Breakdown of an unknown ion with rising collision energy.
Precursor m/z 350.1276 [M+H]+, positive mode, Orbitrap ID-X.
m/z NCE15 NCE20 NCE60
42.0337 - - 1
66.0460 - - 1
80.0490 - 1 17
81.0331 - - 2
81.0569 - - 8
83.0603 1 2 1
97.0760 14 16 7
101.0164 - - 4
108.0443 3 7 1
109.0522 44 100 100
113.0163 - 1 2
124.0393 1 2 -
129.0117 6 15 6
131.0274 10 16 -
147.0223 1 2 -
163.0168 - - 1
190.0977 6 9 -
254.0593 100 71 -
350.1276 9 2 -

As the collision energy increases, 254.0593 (C10H12N3O3S+) gives way to 109.0522 (C6H7NO+) as the dominant ion.
{"formula": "C15H19N5O3S", "smiles": "Cc1cc(C)n(C(CNS(=O)(=O)c2cn(C)cn2)c2ccco2)n1"}
